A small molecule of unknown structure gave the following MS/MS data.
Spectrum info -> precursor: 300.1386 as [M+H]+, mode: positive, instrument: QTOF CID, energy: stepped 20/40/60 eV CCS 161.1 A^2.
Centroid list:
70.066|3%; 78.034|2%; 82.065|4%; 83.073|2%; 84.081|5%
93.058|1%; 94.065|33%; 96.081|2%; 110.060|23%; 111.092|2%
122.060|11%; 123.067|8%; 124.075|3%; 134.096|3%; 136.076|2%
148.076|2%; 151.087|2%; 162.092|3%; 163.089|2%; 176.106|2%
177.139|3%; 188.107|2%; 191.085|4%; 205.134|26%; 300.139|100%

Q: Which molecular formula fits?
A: C13H21N3O3S
Q: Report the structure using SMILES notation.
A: Cn1ccc(CN2CCCC(NS(C)(=O)=O)C2)cc1=O
Q: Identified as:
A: N-{1-[(1-methyl-2-oxo-1,2-dihydropyridin-4-yl)methyl]piperidin-3-yl}methanesulfonamide
